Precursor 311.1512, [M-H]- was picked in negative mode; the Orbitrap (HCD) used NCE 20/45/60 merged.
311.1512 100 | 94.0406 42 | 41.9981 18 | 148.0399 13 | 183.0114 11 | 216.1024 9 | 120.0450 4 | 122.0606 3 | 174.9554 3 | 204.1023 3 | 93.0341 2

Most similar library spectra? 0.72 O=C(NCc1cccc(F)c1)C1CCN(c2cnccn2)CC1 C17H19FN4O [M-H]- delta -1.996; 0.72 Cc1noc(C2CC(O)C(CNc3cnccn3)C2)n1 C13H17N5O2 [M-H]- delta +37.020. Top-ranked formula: C17H20N4O2. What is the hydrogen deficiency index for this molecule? 10. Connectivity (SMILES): n1ccncc1N1CCC(C(=O)NCc2cccc(O)c2)CC1.
